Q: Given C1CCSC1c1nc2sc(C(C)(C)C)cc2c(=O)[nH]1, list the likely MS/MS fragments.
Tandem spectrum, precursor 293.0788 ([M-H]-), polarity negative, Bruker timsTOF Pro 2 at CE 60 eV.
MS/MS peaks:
strong (>30%): 217.045 231.060 243.060
medium (5-30%): 205.044 228.036 236.009 237.016 249.017
weak (<5%): 164.016 215.029 247.094 277.048
